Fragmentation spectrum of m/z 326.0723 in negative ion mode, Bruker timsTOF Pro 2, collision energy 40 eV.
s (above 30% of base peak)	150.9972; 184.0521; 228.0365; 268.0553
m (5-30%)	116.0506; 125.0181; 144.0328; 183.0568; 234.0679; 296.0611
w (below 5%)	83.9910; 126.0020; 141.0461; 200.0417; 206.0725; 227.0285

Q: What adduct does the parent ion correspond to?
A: [M-H]-
Q: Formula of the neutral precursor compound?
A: C15H13N5O2S
Q: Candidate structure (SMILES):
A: O=C(Nc1nc2c(s1)COCC2)c1ccc(-n2ccnn2)cc1
Q: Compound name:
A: N-{4H,6H,7H-pyrano[4,3-d][1,3]thiazol-2-yl}-4-(1H-1,2,3-triazol-1-yl)benzamide
